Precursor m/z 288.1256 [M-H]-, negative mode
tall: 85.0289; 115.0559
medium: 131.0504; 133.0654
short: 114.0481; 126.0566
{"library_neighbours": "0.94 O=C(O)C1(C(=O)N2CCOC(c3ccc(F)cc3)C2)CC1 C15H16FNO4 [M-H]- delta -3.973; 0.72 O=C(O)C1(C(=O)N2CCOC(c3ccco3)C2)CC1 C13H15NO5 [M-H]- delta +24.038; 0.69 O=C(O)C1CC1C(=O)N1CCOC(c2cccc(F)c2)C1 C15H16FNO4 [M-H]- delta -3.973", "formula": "C16H19NO4", "fragments": "133.0654 C9H9O-; 131.0504 C9H7O-; 115.0559 C9H7-; 85.0289 C4H5O2-", "smiles": "Cc1ccccc1C1CN(C(=O)C2(C(=O)O)CC2)CCO1", "name": "1-[2-(2-methylphenyl)morpholine-4-carbonyl]cyclopropane-1-carboxylic acid", "instrument": "Bruker timsTOF Pro 2", "collision_energy": "60 eV", "ccs": "168.4"}
